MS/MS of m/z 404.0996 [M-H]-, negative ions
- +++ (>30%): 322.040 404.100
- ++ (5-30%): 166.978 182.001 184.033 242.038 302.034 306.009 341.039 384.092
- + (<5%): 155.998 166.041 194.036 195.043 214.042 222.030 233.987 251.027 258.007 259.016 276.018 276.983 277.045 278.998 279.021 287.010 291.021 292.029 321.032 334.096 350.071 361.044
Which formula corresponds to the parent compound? C17H19ClF3N3O3. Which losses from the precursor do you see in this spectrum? FH (hydrogen fluoride) to 384.092. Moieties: amide, methoxy, benzene ring, pyrazole, trifluoromethyl, aryl chloride. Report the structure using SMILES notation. COc1cc(C(=O)NC(c2cnn(C)c2)C(F)(F)F)cc(Cl)c1OC(C)C. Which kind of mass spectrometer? Bruker timsTOF Pro 2. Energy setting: 20/40/60 eV combined. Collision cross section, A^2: 199.6.
